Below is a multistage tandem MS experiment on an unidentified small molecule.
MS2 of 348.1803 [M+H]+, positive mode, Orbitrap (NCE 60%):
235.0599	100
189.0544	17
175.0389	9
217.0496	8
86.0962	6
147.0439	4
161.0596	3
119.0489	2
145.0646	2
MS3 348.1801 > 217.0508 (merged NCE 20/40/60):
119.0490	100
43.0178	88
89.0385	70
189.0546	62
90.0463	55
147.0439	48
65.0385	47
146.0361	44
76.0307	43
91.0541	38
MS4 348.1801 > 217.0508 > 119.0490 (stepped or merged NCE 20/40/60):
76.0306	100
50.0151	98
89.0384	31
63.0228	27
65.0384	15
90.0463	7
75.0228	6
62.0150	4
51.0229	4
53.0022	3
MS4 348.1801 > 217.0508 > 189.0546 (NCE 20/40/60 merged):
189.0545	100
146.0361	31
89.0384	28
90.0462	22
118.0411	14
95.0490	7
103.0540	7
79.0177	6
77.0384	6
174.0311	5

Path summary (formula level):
C19H26NO5+ -(C7H17NO)-> C12H9O4+ -(CO)-> C11H9O3+
Formula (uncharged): C19H25NO5. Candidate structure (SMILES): Oc1c(OC)cc(CN2CCCCC2)c2oc(C)c(C(=O)OCC)c12. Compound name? ethyl 4-hydroxy-5-methoxy-2-methyl-7-(1-piperidinylmethyl)-1-benzofuran-3-carboxylate.
